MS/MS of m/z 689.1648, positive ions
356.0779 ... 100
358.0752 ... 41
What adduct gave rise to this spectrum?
[2M+Na]+
Formula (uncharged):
C16H16ClN3O3
Instrument:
Bruker timsTOF Pro 2
Which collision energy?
60 eV
Collision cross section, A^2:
247.0
